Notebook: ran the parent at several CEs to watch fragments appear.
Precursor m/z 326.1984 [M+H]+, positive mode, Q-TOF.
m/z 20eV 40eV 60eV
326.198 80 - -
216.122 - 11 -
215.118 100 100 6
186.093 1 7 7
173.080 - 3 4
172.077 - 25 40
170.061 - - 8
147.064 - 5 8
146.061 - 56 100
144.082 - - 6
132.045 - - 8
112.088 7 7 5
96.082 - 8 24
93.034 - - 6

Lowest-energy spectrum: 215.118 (C13H15N2O+) on top. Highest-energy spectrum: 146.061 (C9H8NO+) on top.
{"fragments": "215.118 C13H15N2O+, 172.077 C11H10NO+, 146.061 C9H8NO+, 96.082 C6H10N+", "formula": "C18H23N5O", "name": "2-{1-[(5-ethyl-4-methyl-4H-1,2,4-triazol-3-yl)methyl]piperidin-3-yl}-1,3-benzoxazole", "smiles": "CCc1nnc(CN2CCCC(c3nc4ccccc4o3)C2)n1C"}
